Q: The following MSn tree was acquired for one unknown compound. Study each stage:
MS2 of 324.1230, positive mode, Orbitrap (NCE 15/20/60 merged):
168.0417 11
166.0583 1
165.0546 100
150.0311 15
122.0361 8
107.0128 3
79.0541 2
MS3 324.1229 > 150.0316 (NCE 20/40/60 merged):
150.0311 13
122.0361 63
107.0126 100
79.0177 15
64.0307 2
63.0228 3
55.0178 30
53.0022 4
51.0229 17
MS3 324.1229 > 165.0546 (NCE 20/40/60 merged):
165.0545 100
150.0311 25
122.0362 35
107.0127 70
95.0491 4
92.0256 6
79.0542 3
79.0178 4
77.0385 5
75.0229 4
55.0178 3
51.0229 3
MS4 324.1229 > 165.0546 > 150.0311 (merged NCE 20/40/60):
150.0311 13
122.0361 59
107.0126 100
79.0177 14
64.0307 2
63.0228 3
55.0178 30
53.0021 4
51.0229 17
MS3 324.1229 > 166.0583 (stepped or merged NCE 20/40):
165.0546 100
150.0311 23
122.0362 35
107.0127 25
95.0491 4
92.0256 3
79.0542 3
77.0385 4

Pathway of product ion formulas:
C19H18NO4+ -(C11H12NO)-> C8H6O3+
C19H18NO4+ -(C10H9NO)-> C9H9O3+ -(CH3)-> C8H6O3+
Precursor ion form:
[M+H]+
Composition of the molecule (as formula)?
C19H17NO4
Library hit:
GNF-Pf-1456
Identify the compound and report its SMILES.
COc1cccc(OC)c1C(=O)Oc1cccc2ccc(C)nc12
